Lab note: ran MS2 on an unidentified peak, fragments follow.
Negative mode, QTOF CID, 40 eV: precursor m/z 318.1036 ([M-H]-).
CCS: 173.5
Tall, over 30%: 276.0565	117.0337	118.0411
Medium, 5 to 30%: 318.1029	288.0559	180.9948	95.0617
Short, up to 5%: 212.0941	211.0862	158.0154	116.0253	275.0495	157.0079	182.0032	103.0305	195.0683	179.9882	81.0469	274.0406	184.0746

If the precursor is [M-H]-, then M = 318.1036 + 1.0073 = 319.1109 Da.
Accurate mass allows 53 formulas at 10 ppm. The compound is C14H17N5O2S (+1.8 ppm, 9 rings plus double bonds).
Assign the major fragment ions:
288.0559 C12H10N5O2S-, loss of C2H6
276.0565 C11H10N5O2S-, loss of propene (C3H6)
275.0495 C11H9N5O2S-, loss of C3H7
180.9948 C6H3N3O2S-, loss of C8H13N2
118.0411 C6H4N3-, loss of C8H12N2O2S
116.0253 C6H2N3-, loss of C8H14N2O2S
95.0617 C5H7N2-, loss of C9H9N3O2S
Cleavage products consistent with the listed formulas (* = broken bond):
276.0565 *n1nc(C)c(S(=O)(=O)Nc2ccnc(C#N)c2)c1C
275.0495 *n1nc(C)c(S(=O)(=O)Nc2ccnc(C#N)c2)c1C
180.9948 *S(=O)(=O)Nc1ccnc(C#N)c1
118.0411 *Nc1ccnc(C#N)c1
Identification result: N-(2-cyanopyridin-4-yl)-3,5-dimethyl-1-(propan-2-yl)-1H-pyrazole-4-sulfonamide (C14H17N5O2S) with SMILES Cc1nn(C(C)C)c(C)c1S(=O)(=O)Nc1ccnc(C#N)c1.
